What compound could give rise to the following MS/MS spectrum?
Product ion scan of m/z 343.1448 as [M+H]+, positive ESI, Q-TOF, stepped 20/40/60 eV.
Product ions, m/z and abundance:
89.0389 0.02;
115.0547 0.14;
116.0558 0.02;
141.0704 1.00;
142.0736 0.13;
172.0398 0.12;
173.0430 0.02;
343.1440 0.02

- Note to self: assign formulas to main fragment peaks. 172.0398 C10H6NO2+; 141.0704 C11H9+
- Product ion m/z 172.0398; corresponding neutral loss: C12H13N
- Neutral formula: C22H18N2O2
- Degrees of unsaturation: 15
- Functional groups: amide, benzene ring
- Enter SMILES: CN(Cc1cccc2ccccc12)C(=O)c1ccc(-c2cnco2)cc1
- Compound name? N-methyl-N-[(naphthalen-1-yl)methyl]-4-(1,3-oxazol-5-yl)benzamide
